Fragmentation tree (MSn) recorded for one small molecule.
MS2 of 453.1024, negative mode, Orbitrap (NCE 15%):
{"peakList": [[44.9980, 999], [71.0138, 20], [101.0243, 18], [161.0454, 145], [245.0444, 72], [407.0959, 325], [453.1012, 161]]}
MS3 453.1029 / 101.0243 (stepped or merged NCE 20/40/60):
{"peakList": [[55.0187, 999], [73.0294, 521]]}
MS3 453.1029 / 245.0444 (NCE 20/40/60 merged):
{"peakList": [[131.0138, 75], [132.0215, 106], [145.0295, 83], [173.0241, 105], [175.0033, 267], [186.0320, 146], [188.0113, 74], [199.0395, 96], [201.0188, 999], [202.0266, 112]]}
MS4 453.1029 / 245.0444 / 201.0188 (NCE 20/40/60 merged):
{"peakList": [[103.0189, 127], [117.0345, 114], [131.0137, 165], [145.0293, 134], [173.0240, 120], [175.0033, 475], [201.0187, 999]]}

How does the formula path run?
C20H21O12-, minus C16H16O9 gives C4H5O3-
C20H21O12-, minus C7H12O7 gives C13H9O5-, minus C2H4O gives C11H5O4-
How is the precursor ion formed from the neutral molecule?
[M+HCOO]-
What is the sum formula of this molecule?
C19H20O10
Assigned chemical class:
1-benzopyrans
Name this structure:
Khelloside
Enter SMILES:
O1C(CO)C(O)C(O)C(O)C1OCc1cc(=O)c2c(OC)c3ccoc3cc2o1
